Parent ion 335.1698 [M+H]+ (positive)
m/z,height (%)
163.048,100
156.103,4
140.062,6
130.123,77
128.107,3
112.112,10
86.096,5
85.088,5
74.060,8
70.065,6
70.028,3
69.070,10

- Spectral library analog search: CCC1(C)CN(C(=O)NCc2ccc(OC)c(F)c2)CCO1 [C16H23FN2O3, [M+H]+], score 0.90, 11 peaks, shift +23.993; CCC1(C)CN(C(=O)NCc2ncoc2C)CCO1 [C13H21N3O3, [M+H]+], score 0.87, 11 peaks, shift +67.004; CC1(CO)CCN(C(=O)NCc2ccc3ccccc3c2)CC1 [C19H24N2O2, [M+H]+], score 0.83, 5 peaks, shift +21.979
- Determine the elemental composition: C14H21F3N4O2
- What's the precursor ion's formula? C14H22F3N4O2+
- Which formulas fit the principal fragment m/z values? 163.048 C6H6F3N2+, 130.123 C7H16NO+, 112.112 C7H14N+, 74.060 C3H8NO+, 69.070 C5H9+
- what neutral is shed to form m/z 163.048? C8H16N2O2
- Can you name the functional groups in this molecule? urea, morpholine, pyrazole, trifluoromethyl
- What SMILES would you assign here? CCC1(C)CN(C(=O)NCc2cn(C)nc2C(F)(F)F)CCO1
- MS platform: Bruker timsTOF Pro 2
- Collision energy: 40 eV
- Collision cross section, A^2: 173.0
